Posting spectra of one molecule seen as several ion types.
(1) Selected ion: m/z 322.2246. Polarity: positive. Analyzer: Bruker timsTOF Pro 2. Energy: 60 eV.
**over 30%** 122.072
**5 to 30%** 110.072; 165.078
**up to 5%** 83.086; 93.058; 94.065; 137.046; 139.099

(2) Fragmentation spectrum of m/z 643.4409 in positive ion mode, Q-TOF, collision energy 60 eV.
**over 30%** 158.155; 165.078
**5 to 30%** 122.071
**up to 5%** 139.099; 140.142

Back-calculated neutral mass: 321.2173 from 322.2246 as [M+H]+, 321.2168 from 643.4409 as [2M+H]+.
Formula: C16H27N5O2
Fragments: from the [M+H]+ precursor, 165.078 C7H9N4O+, 122.072 C6H8N3+, 110.072 C5H8N3+, 93.058 C6H7N+
Smiles: CC(O)CN(C(=O)NCc1nnc2n1CCC2)C1CCCCC1
